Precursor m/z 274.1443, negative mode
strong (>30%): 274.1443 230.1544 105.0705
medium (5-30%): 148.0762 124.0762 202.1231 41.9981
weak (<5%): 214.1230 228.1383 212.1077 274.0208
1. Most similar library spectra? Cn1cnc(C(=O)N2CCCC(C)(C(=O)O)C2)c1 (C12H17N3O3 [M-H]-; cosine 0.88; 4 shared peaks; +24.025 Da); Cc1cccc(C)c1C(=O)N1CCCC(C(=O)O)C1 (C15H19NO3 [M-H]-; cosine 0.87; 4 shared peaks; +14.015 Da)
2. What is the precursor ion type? [M-H]-
3. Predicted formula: C16H21NO3
4. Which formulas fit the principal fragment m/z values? 230.1544 C15H20NO-, 148.0762 C9H10NO-, 105.0705 C8H9-
5. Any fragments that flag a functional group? 41.9981 = cyanate
6. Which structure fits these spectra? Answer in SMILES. Cc1cccc(C(=O)N2CCC(CC(=O)O)CC2)c1C
7. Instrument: Orbitrap ID-X
8. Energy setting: NCE 30%
